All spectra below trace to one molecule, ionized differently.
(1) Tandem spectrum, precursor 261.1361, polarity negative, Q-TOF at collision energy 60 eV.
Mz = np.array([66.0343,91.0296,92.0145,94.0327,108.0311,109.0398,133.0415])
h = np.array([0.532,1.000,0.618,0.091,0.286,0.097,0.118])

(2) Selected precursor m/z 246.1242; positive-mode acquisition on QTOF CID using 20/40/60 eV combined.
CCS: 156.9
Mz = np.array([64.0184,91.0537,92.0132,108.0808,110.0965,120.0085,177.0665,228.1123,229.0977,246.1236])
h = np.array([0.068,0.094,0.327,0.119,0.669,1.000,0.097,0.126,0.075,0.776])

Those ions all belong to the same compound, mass 262.1434 from 261.1361 as [M-H]-; 262.1435 from 246.1242 as [M+H-NH3]+.
{"formula": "C13H18N4O2", "fragments": "from the [M+H-NH3]+ precursor, 228.1123 C13H14N3O+, 120.0085 C6H2NO2+, 110.0965 C7H12N+, 108.0808 C7H10N+, 92.0132 C5H2NO+", "smiles": "NC(=O)c1ccc(C(=O)NC2(C3CCNC3)CC2)[nH]1"}
